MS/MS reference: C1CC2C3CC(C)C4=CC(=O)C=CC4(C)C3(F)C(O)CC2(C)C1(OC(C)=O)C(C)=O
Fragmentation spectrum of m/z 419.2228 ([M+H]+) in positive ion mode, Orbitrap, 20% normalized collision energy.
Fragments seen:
mass/charge: 135.0801; 161.0958; 185.0959; 237.1274; 279.1747; 321.1854
height: 149; 83; 160; 219; 999; 319
annotation: C9H11O+; C11H13O+; C13H13O+; C17H17O+; -; C22H25O2+
